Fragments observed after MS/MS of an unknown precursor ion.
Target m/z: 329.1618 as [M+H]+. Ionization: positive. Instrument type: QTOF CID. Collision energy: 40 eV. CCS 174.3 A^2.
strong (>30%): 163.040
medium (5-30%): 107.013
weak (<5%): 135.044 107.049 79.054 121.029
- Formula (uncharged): C17H20N4O3
- Detected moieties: amide; benzene ring; piperidine
- Deduced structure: Cn1cnnc1C1CCN(C(=O)c2cccc3c2OCCO3)CC1
